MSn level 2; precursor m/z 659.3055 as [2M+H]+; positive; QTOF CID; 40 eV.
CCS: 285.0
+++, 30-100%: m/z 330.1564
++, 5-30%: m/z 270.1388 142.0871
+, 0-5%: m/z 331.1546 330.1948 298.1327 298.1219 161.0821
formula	C16H19N5O3
rdbe	10
smiles	COC(=O)N1CCCC(C(=O)Nc2cccc(-n3cnnc3)c2)C1
